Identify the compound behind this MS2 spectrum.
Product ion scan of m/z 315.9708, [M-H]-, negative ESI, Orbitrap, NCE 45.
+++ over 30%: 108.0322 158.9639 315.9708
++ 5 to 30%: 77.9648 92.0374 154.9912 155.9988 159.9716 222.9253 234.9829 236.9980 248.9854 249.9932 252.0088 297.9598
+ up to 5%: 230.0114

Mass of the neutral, [M-H]- basis: 315.9708 + 1.0073 = 316.9781 Da
5 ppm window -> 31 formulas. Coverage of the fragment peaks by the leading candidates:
C10H9ClN3O3PS -3.2 ppm, 97%
C11H6Cl2FN3O3 +3.3 ppm, 82%
C11H9Cl2N3O2S -3.7 ppm, 100%
C10H6ClFN3O4P +3.9 ppm, 82%
Tied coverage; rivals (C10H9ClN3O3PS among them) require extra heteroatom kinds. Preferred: C11H9Cl2N3O2S, -3.7 ppm, RDBE 8.
Product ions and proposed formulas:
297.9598 C11H6Cl2N3OS-, loss of water (H2O)
236.9980 C11H7Cl2N2-, loss of HNO2S
234.9829 C11H5Cl2N2-, loss of H3NO2S
159.9716 C6H4Cl2N-, loss of C5H4N2O2S
158.9639 C6H3Cl2N-, loss of C5H5N2O2S
92.0374 C5H4N2-, loss of C6H4Cl2NO2S
77.9648 NO2S-, loss of C11H8Cl2N2
Result: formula C11H9Cl2N3O2S, SMILES NS(=O)(=O)c1cnccc1Nc1ccc(Cl)c(Cl)c1
